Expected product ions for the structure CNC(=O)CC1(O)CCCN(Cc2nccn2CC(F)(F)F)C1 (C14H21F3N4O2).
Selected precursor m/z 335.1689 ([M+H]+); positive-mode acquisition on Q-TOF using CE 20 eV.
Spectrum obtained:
strong (>30%): 185.129 [C9H17N2O2+] 335.170 [C14H22F3N4O2+]
medium (5-30%): 167.119 317.159 [C14H20F3N4O+]
weak (<5%): 151.048 [C5H6F3N2+] 155.119 [C8H15N2O+]
Ion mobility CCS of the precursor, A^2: 169.8
